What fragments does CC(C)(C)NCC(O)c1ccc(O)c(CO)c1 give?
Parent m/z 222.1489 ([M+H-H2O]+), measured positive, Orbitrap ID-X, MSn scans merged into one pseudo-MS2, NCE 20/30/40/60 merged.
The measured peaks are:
mz = np.array([55.0177, 57.0696, 77.0384, 78.0462, 79.0540, 91.0540, 93.0696, 95.0489, 103.0540, 120.0805, 121.0645, 130.0649, 133.0519, 148.0753, 166.0861, 222.1487])
I = np.array([115, 70, 237, 70, 149, 223, 107, 246, 121, 107, 357, 233, 311, 999, 282, 133])
